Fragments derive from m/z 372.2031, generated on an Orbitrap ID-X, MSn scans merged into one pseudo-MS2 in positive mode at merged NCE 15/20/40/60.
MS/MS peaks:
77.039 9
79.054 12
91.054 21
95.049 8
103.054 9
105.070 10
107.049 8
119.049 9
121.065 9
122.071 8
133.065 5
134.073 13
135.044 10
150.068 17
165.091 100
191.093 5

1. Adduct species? [M+H]+
2. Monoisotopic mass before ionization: 371.1957
3. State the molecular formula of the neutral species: C19H25N5O3
4. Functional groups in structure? methoxy; urea; benzene ring; piperazine; pyrimidine
5. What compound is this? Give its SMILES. c1(OC)cc(C(C)NC(=O)N2CCN(c3ncccn3)CC2)ccc1OC
